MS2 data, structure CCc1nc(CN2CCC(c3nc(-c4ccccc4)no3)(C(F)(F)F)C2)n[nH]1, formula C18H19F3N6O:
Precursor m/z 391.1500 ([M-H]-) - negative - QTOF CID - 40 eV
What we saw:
strong (>30%): 137.083 [C6H9N4-] 195.056 [C12H7N2O-] 222.067 242.074 [C13H9FN3O-] 282.087 [C13H11F3N3O-]
medium (5-30%): 109.065 119.025 147.066
